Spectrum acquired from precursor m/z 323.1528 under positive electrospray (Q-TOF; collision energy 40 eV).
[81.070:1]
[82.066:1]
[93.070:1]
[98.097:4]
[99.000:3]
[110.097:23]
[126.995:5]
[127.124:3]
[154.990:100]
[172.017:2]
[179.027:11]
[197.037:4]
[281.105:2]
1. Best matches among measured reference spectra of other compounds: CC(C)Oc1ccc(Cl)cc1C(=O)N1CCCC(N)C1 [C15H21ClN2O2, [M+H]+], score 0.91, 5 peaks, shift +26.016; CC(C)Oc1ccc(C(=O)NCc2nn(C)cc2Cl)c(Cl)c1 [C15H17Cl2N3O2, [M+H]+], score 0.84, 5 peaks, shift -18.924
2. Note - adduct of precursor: [M+H]+
3. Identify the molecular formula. C17H23ClN2O2
4. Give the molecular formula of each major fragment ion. 179.027 C10H8ClO+; 154.990 C7H4ClO2+; 110.097 C7H12N+
5. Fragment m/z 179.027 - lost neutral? C7H16N2O
6. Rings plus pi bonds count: 7
7. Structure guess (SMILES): CC(C)Oc1ccc(Cl)cc1C(=O)NC1CC12CCNCC2
8. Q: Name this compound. N-{6-azaspiro[2.5]octan-1-yl}-5-chloro-2-(propan-2-yloxy)benzamide
